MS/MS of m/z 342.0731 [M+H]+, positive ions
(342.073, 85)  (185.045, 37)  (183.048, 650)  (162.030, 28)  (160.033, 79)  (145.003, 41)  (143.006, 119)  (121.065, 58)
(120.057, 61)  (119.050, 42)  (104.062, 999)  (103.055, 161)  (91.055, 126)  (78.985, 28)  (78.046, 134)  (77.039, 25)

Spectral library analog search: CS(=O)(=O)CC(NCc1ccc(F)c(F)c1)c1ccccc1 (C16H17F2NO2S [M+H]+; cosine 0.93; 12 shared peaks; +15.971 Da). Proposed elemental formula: C16H17ClFNO2S. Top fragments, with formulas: 183.048 C9H11O2S+, 160.033 C7H8ClFN+, 143.006 C7H5ClF+, 104.062 C8H8+, 103.055 C8H7+, 91.055 C7H7+, 78.046 C6H6+. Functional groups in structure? sulfone, secondary amine, benzene ring, aryl fluoride, aryl chloride. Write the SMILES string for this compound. c1(Cl)ccc(F)cc1CNC(CS(C)(=O)=O)c1ccccc1. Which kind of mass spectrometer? Bruker timsTOF Pro 2. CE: 20/40/60 eV combined. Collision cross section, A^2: 172.5.
